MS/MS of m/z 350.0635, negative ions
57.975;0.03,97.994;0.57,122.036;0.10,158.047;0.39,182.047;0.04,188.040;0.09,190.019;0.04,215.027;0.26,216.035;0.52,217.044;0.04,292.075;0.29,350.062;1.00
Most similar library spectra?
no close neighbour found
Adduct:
[M-H]-
Neutral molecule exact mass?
351.0711
Neutral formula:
C15H17N3O3S2
Annotate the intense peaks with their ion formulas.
217.044 C11H9N2OS-, 216.035 C11H8N2OS-, 215.027 C11H7N2OS-, 190.019 C9H6N2OS-, 97.994 C3H2N2S-
What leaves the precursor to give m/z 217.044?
C4H7NO2S
rdbe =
9
Identify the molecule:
4-methyl-3-(1-pyrrolidinylsulfonyl)-N-(1,3-thiazol-2-yl)benzamide
Proposed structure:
C1CCCN1S(=O)(=O)c1cc(C(=O)Nc2nccs2)ccc1C
Instrument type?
Orbitrap ID-X
CE:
stepped or merged NCE 20/45/60
